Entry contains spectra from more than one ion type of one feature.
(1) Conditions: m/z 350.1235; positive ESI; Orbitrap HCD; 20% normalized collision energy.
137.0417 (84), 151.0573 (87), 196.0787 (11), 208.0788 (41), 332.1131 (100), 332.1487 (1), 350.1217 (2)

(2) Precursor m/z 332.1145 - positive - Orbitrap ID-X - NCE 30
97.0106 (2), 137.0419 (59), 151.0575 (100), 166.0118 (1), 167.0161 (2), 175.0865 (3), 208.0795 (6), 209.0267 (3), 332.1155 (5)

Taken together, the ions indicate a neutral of 349.1162 from 350.1235 as [M+H]+, 349.1178 from 332.1145 as [M+H-H2O]+.
{"formula": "C18H23NO2S2", "fragments": "from the [M+H-H2O]+ precursor, 208.0795 C11H14NOS+, 151.0575 C9H11S+, 137.0419 C8H9S+", "smiles": "CC(O)(CNC(=O)C1(c2cccs2)CCCC1)Cc1ccsc1"}
